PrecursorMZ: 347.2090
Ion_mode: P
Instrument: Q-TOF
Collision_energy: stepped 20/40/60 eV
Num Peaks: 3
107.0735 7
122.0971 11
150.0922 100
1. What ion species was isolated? [M+H]+
2. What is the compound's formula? C18H26N4O3
3. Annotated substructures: alcohol, methoxy, tertiary amine, pyridine, piperidine
4. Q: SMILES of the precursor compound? c1(C)cc(OC)nc(C)c1CN1CCCC(O)(Cc2nc(C)no2)C1
